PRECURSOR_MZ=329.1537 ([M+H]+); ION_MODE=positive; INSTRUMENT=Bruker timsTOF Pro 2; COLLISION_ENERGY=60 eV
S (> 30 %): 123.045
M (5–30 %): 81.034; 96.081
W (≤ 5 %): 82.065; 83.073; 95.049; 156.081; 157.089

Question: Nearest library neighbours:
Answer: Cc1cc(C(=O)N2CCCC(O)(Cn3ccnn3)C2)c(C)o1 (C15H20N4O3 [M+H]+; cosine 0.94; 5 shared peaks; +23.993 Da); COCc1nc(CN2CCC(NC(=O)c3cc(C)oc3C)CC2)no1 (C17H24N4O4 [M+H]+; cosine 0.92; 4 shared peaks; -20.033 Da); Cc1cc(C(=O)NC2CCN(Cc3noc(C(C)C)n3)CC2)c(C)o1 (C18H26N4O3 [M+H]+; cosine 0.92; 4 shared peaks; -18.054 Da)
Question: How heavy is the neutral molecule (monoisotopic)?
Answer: 328.1457
Question: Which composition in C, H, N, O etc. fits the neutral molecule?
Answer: C15H24N2O4S
Question: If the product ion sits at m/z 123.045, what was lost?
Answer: C8H18N2O2S
Question: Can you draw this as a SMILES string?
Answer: Cc1cc(C(=O)NC2CCN(CCS(C)(=O)=O)CC2)c(C)o1
